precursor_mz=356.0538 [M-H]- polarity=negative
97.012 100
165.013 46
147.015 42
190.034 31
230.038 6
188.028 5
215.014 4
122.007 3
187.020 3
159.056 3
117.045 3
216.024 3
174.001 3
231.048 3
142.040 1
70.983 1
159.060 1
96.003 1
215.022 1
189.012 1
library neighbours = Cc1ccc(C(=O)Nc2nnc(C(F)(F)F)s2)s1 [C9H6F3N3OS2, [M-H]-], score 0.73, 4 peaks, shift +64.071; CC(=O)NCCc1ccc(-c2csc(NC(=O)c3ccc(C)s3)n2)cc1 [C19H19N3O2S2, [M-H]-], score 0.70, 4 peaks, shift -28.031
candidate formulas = C17H15N3O2S2 (+1.4 ppm), C15H6F3N7O (+7.0 ppm), C11H15ClF3N5OS (-7.6 ppm); 124 CHNOPSFCl formulas within 10 ppm
formula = C17H15N3O2S2
fragments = 230.038 C11H8N3OS-, 188.028 C9H6N3S-, 122.007 C6H4NS-, 97.012 C5H5S-
smiles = s1c(C)ccc1C(=O)Nc1nc(-c2ccc(NC(C)=O)cc2)cs1
instrument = Bruker timsTOF Pro 2
collision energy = 60 eV
ccs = 193.7
